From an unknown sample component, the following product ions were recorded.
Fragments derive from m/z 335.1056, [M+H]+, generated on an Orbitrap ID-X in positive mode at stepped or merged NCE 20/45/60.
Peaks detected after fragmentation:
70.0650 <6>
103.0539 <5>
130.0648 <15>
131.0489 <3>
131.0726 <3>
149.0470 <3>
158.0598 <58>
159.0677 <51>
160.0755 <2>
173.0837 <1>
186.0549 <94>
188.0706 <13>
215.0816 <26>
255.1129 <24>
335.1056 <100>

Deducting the [M+H]+ adduct from the precursor gives 335.1056 - 1.0073 = 334.0983 Da.
Exam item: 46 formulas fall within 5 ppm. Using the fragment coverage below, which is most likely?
C16H18N2O4S -1.2 ppm, 100%
C10H19N6O3PS +1.9 ppm, 92%
C14H12F2N6O2 -2.0 ppm, 92%
C9H15FN8O3S +3.4 ppm, 100%
C15H16FN4O2P -3.5 ppm, 100%
Result: C16H18N2O4S (-1.2 ppm, RDBE 9). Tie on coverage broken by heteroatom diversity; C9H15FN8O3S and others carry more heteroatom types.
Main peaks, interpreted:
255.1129 C15H15N2O2+, loss of CH4O2S
215.0816 C12H11N2O2+, loss of C4H8O2S
186.0549 C11H8NO2+, loss of C5H11NO2S
159.0677 C10H9NO+, loss of C6H10NO3S
158.0598 C10H8NO+, loss of C6H11NO3S
Which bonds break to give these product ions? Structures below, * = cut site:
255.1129 *C1CCN(C(=O)c2ccc(-c3ccco3)nc2C)C1
186.0549 *C(=O)c1ccc(-c2ccco2)nc1C
159.0677 *c1ccc(-c2ccco2)nc1C
158.0598 *c1ccc(-c2ccco2)nc1C
Structure: c1cc(-c2ccco2)nc(C)c1C(=O)N1CCC(S(C)(=O)=O)C1 (C16H18N2O4S).
Stereoisomers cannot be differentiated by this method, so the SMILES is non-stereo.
